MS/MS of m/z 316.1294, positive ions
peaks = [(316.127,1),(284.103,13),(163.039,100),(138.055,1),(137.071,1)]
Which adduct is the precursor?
[M+H]+
Formulas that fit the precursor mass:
C16H17N3O4 (+0.7 ppm), C14H19F2N3OS (+1.4 ppm), C10H18N7O3P (+4.0 ppm), C13H24ClF2NOS (-4.4 ppm); 21 CHNOPSFCl formulas within 5 ppm
Formula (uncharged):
C16H17N3O4
Which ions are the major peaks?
284.103 C15H14N3O3+; 163.039 C9H7O3+
Predicted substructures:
ester, amide, methoxy, benzene ring, pyrrolidine
Structure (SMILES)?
COC(=O)c1ccccc1C(=O)N1CCCC1c1nc(C)no1
Instrument:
Orbitrap ID-X
Collision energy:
20% (normalized)
